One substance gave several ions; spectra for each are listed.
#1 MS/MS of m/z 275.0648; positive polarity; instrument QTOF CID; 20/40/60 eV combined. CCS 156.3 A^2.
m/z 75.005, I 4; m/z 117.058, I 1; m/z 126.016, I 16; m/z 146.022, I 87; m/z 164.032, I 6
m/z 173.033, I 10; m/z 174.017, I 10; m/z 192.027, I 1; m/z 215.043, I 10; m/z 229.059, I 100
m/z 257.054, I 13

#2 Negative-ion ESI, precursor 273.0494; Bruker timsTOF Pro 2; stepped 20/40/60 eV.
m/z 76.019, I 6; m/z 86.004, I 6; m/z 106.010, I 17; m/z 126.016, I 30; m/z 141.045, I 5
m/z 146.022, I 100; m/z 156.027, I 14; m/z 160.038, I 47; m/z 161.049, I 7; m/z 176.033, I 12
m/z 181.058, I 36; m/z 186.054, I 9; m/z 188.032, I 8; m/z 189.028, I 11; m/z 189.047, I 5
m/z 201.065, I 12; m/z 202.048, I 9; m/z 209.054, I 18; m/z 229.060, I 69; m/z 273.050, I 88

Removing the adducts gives 274.0575 from 275.0648 as [M+H]+; 274.0567 from 273.0494 as [M-H]-.
{"formula": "C11H9F3N2O3", "fragments": "from the [M+H]+ precursor, 257.054 C11H8F3N2O2+, 229.059 C10H8F3N2O+, 173.033 C7H4F3N2+, 146.022 C6H3F3N+, 126.016 C6H2F2N+", "smiles": "O=C(NC1(C(=O)O)CC1)c1ccc(C(F)(F)F)cn1", "name": "1-[5-(trifluoromethyl)pyridine-2-amido]cyclopropane-1-carboxylic acid"}
